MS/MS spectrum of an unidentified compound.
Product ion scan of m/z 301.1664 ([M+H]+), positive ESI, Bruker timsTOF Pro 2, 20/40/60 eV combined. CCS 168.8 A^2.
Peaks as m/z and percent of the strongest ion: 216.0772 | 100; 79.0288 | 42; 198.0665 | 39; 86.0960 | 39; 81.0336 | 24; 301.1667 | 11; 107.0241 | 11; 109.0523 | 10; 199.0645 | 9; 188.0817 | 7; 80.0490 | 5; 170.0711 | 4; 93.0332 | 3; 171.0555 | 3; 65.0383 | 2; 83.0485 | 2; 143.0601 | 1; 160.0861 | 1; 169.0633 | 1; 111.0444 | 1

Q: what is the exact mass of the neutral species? 300.1586. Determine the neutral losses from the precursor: C5H11N (piperidine) to 216.0772. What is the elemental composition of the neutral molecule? C16H20N4O2. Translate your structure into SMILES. C(CNC(=O)c1cnccn1)(c1ccco1)N1CCCCC1. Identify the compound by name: N-[2-(furan-2-yl)-2-(piperidin-1-yl)ethyl]pyrazine-2-carboxamide.
